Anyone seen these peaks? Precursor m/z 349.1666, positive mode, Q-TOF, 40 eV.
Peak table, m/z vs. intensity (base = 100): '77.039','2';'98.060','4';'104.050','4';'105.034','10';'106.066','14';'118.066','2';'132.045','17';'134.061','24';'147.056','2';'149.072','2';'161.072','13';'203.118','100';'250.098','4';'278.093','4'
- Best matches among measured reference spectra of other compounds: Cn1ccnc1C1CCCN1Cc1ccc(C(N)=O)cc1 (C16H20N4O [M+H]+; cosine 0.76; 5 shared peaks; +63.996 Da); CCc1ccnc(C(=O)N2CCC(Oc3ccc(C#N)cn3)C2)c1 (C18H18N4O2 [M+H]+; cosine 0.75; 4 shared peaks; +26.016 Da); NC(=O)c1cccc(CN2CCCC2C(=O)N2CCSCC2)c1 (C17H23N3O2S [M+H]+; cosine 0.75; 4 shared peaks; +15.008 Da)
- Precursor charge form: [M+H]+
- Theoretical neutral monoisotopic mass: 348.1586
- What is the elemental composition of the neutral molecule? C20H20N4O2
- Which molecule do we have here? N-[(5-phenyl-1,2,4-oxadiazol-3-yl)methyl]-3-(pyrrolidine-1-carbonyl)aniline
- Annotation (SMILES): O=C(c1cccc(NCc2noc(-c3ccccc3)n2)c1)N1CCCC1
